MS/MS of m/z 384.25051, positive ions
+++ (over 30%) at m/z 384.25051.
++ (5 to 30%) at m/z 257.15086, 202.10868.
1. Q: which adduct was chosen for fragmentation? [M+H]+
2. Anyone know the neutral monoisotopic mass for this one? 383.2434
3. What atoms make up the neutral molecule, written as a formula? C20H29N7O
4. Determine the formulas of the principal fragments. 257.15086 C13H17N6+, 202.10868 C10H12N5+
5. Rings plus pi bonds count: 10
6. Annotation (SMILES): Cc1nc(N2CCN(CC(=O)N3CCC(C)CC3)CC2)cc(-n2cccn2)n1
7. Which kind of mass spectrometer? Orbitrap ID-X
8. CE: NCE 20%
